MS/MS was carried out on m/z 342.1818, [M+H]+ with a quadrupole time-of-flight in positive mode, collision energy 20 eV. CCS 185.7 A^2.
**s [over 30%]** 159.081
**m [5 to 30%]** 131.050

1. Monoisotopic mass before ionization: 341.1739
2. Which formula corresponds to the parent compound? C19H23N3O3
3. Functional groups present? amide, benzene ring, morpholine
4. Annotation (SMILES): Cc1noc(C2C(C)OCCN2C(=O)c2ccc(C3CCC3)cc2)n1
5. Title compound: (2R,3S)-4-(4-cyclobutylbenzoyl)-2-methyl-3-(3-methyl-1,2,4-oxadiazol-5-yl)morpholine
